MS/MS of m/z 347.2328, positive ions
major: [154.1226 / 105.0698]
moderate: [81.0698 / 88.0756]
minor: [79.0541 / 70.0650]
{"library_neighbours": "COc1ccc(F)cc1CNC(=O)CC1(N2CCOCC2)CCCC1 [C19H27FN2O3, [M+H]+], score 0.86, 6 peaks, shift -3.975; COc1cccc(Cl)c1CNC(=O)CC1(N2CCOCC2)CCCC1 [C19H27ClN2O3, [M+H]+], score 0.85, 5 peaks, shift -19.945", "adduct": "[M+H]+", "neutral_mass": "346.2256", "formula": "C20H30N2O3", "precursor_ion": "C20H31N2O3+", "fragments": "154.1226 C9H16NO+; 105.0698 C8H9+; 88.0756 C4H10NO+; 81.0698 C6H9+; 79.0541 C6H7+", "smiles": "COCc1cccc(CNC(=O)CC2(N3CCOCC3)CCCC2)c1", "instrument": "Orbitrap ID-X", "collision_energy": "60% (normalized)"}
